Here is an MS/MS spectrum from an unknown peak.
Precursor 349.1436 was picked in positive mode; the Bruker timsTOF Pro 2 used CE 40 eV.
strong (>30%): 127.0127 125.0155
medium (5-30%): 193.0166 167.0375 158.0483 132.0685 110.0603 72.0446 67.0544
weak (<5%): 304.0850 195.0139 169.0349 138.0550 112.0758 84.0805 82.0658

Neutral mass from [M+H]+: 349.1436 - 1.0073 = 348.1363 Da.
formula_candidates=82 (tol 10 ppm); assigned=C17H21ClN4O2; error=+2.9 ppm; rdbe=9
My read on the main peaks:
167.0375 C8H8ClN2+, loss of C9H14N2O2
132.0685 C8H8N2+, loss of C9H14ClN2O2
125.0155 C7H6Cl+, loss of C10H16N4O2; chlorobenzyl
110.0603 C6H8NO+, loss of C11H14ClN3O
72.0446 C3H6NO+, loss of C14H16ClN3O
All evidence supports C17H21ClN4O2 with the connectivity C1CN(C(=O)N(C)C)CCC1c1nc(Cc2ccc(Cl)cc2)no1.
